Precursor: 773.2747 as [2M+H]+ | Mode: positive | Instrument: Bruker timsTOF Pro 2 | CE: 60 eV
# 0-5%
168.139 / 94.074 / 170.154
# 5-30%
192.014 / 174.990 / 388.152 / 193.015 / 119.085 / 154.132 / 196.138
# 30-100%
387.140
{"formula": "C17H26N2O4S2", "smiles": "O1CCC2(CC1)CCC(NC(=O)NCc1ccc(S(C)(=O)=O)s1)CC2"}
